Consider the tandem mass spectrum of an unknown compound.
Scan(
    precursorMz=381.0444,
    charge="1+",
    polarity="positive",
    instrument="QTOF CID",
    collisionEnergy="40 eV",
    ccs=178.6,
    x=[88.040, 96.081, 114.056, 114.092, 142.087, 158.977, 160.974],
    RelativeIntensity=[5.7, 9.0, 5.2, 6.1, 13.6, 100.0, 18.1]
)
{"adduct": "[M+H]+", "formula": "C14H18Cl2N2O4S", "smiles": "O=C(O)CN1CCC(NS(=O)(=O)Cc2c(Cl)cccc2Cl)CC1"}
